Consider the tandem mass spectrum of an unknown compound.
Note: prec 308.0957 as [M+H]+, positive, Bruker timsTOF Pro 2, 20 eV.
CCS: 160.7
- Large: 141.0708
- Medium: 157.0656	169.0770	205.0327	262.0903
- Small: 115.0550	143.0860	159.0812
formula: C15H17NO4S
smiles: Cc1ccc2ccccc2c1S(=O)(=O)N(C)C(C)C(=O)O
